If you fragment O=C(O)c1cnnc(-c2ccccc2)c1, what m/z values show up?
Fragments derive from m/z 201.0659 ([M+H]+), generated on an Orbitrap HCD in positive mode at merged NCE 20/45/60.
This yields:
[52.018:2]
[54.034:42]
[77.038:4] "C6H5+"
[95.049:8]
[103.054:3]
[104.049:4]
[128.049:4]
[130.065:6]
[155.060:4] "C10H7N2+"
[156.068:2] "C10H8N2+"
[157.076:4] "C10H9N2+"
[173.071:3] "C10H9N2O+"
[201.066:100] "C11H9N2O2+"
